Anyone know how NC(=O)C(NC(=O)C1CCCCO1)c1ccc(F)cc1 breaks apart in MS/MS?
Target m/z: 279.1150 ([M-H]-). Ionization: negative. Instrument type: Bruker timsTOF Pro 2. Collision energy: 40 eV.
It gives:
mz;Rel. Int.
81.0348;281
83.0515;179
95.0300;1000
109.0453;49
149.0256;67
206.0935;84
236.1128;67
